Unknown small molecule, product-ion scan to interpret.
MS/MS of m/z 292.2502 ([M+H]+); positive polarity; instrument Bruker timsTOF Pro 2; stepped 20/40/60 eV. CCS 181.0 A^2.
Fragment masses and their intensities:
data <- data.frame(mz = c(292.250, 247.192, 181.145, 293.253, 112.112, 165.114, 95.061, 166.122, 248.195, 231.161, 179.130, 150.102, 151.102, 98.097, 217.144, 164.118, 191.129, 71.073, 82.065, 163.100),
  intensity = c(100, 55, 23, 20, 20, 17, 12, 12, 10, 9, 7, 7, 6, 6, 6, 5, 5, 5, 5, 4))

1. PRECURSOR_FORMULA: C16H30N5+
2. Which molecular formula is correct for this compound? C16H29N5
3. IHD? 5
4. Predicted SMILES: CC(C)c1cc(NCC(C2CC2)N(C)C)nc(N(C)C)n1
5. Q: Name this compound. N4-[2-cyclopropyl-2-(dimethylamino)ethyl]-N2,N2-dimethyl-6-(propan-2-yl)pyrimidine-2,4-diamine
